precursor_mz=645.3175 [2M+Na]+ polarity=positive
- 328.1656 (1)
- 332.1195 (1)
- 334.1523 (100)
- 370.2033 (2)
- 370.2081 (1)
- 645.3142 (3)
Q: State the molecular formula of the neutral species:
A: C18H21N3O2
Q: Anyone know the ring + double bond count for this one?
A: 10
Q: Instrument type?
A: Bruker timsTOF Pro 2
Q: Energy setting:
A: 20 eV
Q: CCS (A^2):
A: 257.6
